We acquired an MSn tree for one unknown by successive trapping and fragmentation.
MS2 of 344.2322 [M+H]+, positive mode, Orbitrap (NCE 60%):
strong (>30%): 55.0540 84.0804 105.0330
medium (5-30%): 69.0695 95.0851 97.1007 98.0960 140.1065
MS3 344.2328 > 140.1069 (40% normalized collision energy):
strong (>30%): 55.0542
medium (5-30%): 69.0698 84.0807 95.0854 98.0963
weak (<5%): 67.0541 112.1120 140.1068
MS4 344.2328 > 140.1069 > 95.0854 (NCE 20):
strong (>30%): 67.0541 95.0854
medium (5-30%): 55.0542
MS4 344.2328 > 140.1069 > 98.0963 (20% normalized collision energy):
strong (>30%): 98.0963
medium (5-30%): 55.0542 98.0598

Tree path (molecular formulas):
C20H30N3O2+ -(C12H16N2O)-> C8H14NO+ -(CH3NO)-> C7H11+
C20H30N3O2+ -(C12H16N2O)-> C8H14NO+ -(C2H2O)-> C6H12N+
1. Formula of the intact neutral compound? C20H29N3O2
2. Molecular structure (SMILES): C1CC(NC(=O)N2CCCC2C(C)C)CCN1C(=O)c1ccccc1
